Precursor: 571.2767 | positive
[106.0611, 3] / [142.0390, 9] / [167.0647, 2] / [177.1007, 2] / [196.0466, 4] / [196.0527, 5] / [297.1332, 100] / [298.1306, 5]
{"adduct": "[2M+Na]+", "neutral_mass": "274.1430", "formula": "C14H18N4O2", "smiles": "c1(CCNC(=O)C(C)(C)C)nc(-c2ccccn2)no1", "instrument": "Bruker timsTOF Pro 2", "collision_energy": "60 eV", "ccs": "225.2"}
